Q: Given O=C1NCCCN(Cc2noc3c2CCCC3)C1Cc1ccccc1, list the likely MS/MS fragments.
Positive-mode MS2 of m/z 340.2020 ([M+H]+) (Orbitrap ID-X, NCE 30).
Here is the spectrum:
      m/z Abundance     label
 105.0699        12     C8H9+
 134.0964        68   C9H12N+
 146.0965        18  C10H12N+
 148.1121        12  C10H14N+
 160.1121         6  C11H14N+
 165.1024         4 C9H13N2O+
 179.1180       100 C10H15N2O+
 189.1387         3 C12H17N2+
 269.1650        25 C17H21N2O+
 312.2072         5 C19H26N3O+
